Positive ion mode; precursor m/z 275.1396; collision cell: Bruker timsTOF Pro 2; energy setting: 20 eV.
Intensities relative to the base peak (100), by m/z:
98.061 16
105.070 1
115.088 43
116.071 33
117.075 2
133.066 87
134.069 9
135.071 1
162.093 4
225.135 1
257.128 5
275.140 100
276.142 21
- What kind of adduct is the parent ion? [M+H]+
- Assign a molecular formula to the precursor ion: C15H19N2O3+
- Which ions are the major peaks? 257.128 C15H17N2O2+; 162.093 C10H12NO+; 133.066 C9H9O+; 115.088 C5H11N2O+; 98.061 C5H8NO+
- Identify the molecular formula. C15H18N2O3
- Double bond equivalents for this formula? 8
- Substructure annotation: amide, phenol, benzene ring
- Give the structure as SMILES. C(N)(=O)CC1CN(C(=O)C2CCc3cccc(O)c32)C1
